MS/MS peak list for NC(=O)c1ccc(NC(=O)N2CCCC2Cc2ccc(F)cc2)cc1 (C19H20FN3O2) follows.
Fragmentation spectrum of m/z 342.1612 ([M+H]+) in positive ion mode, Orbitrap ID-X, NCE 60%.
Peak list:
70.0650 9 C4H8N+
82.0650 5 C5H8N+
109.0446 100 C7H6F+
120.0443 5 C7H6NO+
135.0603 29 C9H8F+
146.0235 14 C8H4NO2+
188.0871 6 C12H11FN+
206.0976 6 C12H13FNO+
